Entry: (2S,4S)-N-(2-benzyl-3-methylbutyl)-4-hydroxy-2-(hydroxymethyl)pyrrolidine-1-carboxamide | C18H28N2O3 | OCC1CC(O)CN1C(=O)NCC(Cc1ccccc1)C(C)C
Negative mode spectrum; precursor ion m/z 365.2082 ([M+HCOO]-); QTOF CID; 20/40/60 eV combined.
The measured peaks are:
319.203 = 100 C18H27N2O3-; 116.071 = 62 C5H10NO2-; 114.055 = 7 C5H8NO2-; 98.059 = 2 C5H8NO-
Ion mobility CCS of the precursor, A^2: 191.1
